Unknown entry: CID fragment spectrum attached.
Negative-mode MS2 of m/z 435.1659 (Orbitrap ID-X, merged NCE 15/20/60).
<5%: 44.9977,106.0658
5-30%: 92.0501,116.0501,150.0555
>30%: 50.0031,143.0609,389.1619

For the [M+HCOO]- case the neutral comes to 435.1659 - 44.9982 = 390.1677 Da.
The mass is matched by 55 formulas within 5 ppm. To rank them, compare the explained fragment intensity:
C12H20F2N10O3 -2.8 ppm, 100%
C20H24F2N4S -3.3 ppm, 100%
C22H22N4O3 -3.8 ppm, 100%
C14H23F5N4O3 -3.4 ppm, 72%
C18H18N10O +3.1 ppm, 58%
Result: C22H22N4O3 (-3.8 ppm, RDBE 14). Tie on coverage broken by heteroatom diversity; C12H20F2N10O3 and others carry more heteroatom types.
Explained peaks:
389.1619 C22H21N4O3-, loss of formic acid from the adduct (CH2O2)
143.0609 C9H7N2-, loss of C14H16N2O5
116.0501 C8H6N-, loss of C15H17N3O5
50.0031 C3N-, loss of C20H23N3O5
Which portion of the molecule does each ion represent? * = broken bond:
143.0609 *c1cnn(-c2ccccc2)c1
Pretty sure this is Cc1c(NC(=O)c2cnn(-c3ccccc3)c2)cccc1C(=O)N1CCOCC1 - formula checks out as C22H22N4O3.
